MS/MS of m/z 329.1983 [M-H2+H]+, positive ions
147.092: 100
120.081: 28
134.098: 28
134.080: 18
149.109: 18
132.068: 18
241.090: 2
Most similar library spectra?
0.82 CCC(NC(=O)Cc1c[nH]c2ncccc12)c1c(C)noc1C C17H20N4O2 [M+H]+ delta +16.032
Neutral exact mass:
330.2056
Candidate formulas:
C18H26N4O2 (+3.3 ppm), C18H34OS2 (+4.7 ppm), C13H26F4N4O (+7.3 ppm); 19 CHNOPSFCl formulas within 10 ppm
What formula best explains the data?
C18H26N4O2
Annotated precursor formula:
C18H25N4O2+
Can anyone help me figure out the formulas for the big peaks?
149.109 C9H13N2+, 147.092 C9H11N2+, 134.098 C9H12N+, 132.068 C8H8N2+, 120.081 C8H10N+
Which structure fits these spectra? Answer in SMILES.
CN(C)c1nccc2c1CN(C(=O)C13CNCC1CCOC3)CC2
Which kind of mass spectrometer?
Bruker timsTOF Pro 2
Which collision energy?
60 eV
